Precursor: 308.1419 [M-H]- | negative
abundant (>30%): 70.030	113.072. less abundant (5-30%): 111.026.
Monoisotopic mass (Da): 309.1489
Formula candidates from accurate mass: C15H20FN3O3 (+1.0 ppm), C17H24ClNO2 (-1.2 ppm), C18H19N3O2 (+4.7 ppm); 27 CHNOPSFCl formulas within 10 ppm
Proposed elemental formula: C15H20FN3O3
What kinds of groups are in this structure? amide, methoxy, urea, benzene ring, pyrrolidine, aryl fluoride
Molecular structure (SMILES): COc1ccc(C(C)NC(=O)N2CCC(C(N)=O)C2)cc1F
What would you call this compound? N1-[1-(3-fluoro-4-methoxyphenyl)ethyl]pyrrolidine-1,3-dicarboxamide
Instrument: Bruker timsTOF Pro 2
CE: 60 eV
Collision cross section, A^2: 173.8
